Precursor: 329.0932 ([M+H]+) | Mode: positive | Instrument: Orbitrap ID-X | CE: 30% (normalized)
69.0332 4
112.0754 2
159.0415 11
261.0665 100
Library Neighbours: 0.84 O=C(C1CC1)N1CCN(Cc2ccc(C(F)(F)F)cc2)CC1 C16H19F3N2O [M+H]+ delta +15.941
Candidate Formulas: C9H14F6N2O4 (+0.4 ppm), C15H15F3N2OS (+0.6 ppm), C14H26Cl2S2 (+1.9 ppm); 44 CHNOPSFCl formulas within 5 ppm
Formula: C15H15F3N2OS
Precursor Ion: C15H16F3N2OS+
Fragments: 261.0665 C11H12F3N2S+, 159.0415 C8H6F3+, 69.0332 C4H5O+
Smiles: C(F)(F)(F)c1ccc(CSC2=NCCN2C(=O)C2CC2)cc1
Name: GNF-Pf-2365
